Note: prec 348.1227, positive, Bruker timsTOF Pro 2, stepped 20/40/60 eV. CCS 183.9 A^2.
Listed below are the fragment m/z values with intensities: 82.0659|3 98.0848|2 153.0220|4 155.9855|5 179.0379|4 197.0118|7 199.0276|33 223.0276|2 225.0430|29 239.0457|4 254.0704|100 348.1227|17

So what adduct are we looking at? [M+H]+. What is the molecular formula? C16H18ClN5O2. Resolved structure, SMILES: O=C(O)c1cnc(N2CCN(CCc3cnccn3)CC2)c(Cl)c1.
